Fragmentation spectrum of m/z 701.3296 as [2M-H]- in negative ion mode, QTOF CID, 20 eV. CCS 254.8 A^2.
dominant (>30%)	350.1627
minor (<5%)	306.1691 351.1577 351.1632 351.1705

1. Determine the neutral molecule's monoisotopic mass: 351.1682
2. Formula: C18H25NO6
3. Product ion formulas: 350.1627 C18H24NO6-
4. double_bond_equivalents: 7
5. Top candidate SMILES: COc1ccc(CNC(=O)C(C)OCC2CCCCO2)cc1C(=O)O
